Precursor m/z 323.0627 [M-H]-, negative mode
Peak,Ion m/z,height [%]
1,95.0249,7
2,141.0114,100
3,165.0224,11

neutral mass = 324.0699
formula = C15H17ClN2O2S
fragments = 141.0114 C7H6ClO-
smiles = Cc1cc(Cl)ccc1OC(C)C(=O)Nc1nc(C)c(C)s1
instrument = Orbitrap ID-X
collision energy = NCE 60
